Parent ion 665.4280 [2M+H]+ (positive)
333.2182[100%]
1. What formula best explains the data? C19H28N2O3
2. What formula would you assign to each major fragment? 333.2182 C19H29N2O3+
3. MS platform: Bruker timsTOF Pro 2
4. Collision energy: 20 eV
5. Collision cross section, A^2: 264.0
